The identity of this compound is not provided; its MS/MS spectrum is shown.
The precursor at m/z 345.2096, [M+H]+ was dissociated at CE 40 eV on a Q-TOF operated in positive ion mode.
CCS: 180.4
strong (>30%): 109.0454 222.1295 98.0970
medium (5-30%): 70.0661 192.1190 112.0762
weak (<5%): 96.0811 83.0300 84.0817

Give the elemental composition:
C19H25FN4O
Predicted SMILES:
Cc1nnc(CN2CCCC(OCc3ccccc3F)C2)n1C1CC1
